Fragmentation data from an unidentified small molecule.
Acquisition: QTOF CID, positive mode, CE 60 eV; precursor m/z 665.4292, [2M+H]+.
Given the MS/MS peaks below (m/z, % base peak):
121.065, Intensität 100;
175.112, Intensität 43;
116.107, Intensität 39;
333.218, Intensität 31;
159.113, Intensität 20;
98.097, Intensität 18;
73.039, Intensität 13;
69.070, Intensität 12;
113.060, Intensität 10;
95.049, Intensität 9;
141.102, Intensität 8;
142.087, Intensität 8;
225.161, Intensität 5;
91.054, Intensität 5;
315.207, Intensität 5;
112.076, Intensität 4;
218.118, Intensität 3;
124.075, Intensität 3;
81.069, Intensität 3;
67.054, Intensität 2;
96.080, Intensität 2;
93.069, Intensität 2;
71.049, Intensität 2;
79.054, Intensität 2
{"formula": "C19H28N2O3", "smiles": "COc1ccccc1C1(CNC(=O)N2CC(C(C)(C)O)C2)CCC1"}
